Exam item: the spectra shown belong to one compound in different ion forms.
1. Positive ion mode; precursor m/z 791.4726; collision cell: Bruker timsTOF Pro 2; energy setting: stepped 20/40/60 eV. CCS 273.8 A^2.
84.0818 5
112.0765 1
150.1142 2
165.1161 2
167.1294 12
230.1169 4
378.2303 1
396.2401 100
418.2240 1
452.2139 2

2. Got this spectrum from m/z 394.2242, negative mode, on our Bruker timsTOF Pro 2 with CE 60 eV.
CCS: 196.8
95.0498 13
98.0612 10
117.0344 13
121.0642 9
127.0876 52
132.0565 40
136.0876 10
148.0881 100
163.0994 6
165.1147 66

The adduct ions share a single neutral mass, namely 395.2327 from 791.4726 as [2M+H]+; 395.2315 from 394.2242 as [M-H]-.
Formula: C22H29N5O2
Fragments: from the [M-H]- precursor, 165.1147 C8H13N4-; 148.0881 C8H10N3-; 132.0565 C7H6N3-; 127.0876 C6H11N2O-; 95.0498 C6H7O-
Smiles: Cc1nc(C2CCCCN2C(=O)C2CCCN(C(=O)Cc3ccccc3)C2)n[nH]1
Name: 1-{3-[2-(5-methyl-1H-1,2,4-triazol-3-yl)piperidine-1-carbonyl]piperidin-1-yl}-2-phenylethan-1-one
